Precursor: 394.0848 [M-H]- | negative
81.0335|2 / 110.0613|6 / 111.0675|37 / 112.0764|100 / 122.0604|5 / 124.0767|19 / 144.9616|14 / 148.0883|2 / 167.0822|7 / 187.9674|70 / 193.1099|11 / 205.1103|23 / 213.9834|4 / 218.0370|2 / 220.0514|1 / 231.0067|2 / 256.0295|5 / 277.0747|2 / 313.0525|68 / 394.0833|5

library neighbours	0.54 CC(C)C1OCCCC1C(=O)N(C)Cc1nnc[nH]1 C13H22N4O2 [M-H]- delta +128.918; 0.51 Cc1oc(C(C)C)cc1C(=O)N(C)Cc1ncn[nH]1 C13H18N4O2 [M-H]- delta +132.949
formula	C17H19Cl2N5O2
precursor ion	C17H18Cl2N5O2-
fragments	313.0525 C14H15Cl2N2O2-, 205.1103 C10H13N4O-, 193.1099 C9H13N4O-, 187.9674 C7H4Cl2NO-, 144.9616 C6H3Cl2-, 124.0767 C7H10NO-, 112.0764 C6H10NO-, 111.0675 C4H7N4-
smiles	CN(Cc1nnc[nH]1)C(=O)C1CCCN(C(=O)c2ccc(Cl)c(Cl)c2)C1
instrument	Bruker timsTOF Pro 2
collision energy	40 eV
ccs	188.3
